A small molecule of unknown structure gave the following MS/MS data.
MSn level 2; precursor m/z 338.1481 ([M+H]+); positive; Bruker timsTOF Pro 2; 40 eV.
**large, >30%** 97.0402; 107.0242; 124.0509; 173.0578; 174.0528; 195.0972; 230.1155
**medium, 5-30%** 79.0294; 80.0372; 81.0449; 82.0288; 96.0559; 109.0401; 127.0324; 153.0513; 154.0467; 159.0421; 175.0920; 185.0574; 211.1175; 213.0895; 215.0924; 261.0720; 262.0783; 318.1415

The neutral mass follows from [M+H]+ as 338.1481 - 1.0073 = 337.1408 Da.
Elemental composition C17H18F3N3O (+1.9 ppm, RDBE 9), picked from 48 formulas within 10 ppm.
Observed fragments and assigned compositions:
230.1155 C12H15F3N+, loss of C5H4N2O
195.0972 C12H13F2+, loss of C5H6FN3O
174.0528 C8H7F3N+, loss of C9H12N2O
124.0509 C5H6N3O+, loss of C12H13F3
107.0242 C5H3N2O+, loss of C12H16F3N
Assign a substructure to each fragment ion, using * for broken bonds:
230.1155 *NC(c1cccc(C(F)(F)F)c1)C(C)(C)C
174.0528 *NC(*)c1cccc(C(F)(F)F)c1
124.0509 *NC(=O)c1cncnc1
107.0242 *C(=O)c1cncnc1
Assigned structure CC(C)(C)C(NC(=O)c1cncnc1)c1cccc(C(F)(F)F)c1; molecular formula C17H18F3N3O.
